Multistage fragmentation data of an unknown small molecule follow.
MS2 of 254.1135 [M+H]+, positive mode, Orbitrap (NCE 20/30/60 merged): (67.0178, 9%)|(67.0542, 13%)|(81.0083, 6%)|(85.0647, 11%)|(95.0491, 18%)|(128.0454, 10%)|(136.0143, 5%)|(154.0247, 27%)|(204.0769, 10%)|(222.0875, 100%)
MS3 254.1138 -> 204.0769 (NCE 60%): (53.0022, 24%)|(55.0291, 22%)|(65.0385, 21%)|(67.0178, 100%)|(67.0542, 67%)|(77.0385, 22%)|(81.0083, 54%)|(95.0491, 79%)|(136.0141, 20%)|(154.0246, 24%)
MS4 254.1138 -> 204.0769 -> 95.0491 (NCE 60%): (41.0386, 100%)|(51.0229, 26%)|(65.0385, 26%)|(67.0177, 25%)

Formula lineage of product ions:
C11H16N3O4+ -(CH6O2)-> C10H10N3O2+ -(C4H3N3O)-> C6H7O+
MolecularFormula: C11H15N3O4
What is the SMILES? COC1(CC(=O)Nc2cc(C(=O)O)[nH]n2)CCC1
